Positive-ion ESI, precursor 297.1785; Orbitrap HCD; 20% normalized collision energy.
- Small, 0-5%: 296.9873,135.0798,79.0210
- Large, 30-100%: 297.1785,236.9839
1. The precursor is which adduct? [M+Na]+
2. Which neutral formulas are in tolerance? C13H26N2O4 (+0.1 ppm), C14H22N6 (-4.8 ppm)
3. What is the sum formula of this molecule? C13H26N2O4
4. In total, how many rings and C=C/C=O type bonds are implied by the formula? 2
5. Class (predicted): Organonitrogen compounds / Amines
6. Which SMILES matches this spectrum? O=C(CCCCCCCC(=O)NCCO)NCCO
7. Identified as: Adelmidrol
